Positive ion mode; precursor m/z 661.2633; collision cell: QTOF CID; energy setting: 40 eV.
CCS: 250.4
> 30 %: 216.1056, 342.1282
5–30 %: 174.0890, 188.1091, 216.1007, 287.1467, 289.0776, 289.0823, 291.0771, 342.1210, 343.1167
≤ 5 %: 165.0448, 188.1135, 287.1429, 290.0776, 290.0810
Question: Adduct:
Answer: [2M+Na]+
Question: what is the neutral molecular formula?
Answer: C16H21N3O2S
Question: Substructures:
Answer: alcohol; urea; benzene ring; thiazole
Question: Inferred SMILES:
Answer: Cc1nc(CNC(=O)NC(CO)Cc2ccccc2)sc1C
Question: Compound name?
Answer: 3-[(4,5-dimethyl-1,3-thiazol-2-yl)methyl]-1-(1-hydroxy-3-phenylpropan-2-yl)urea
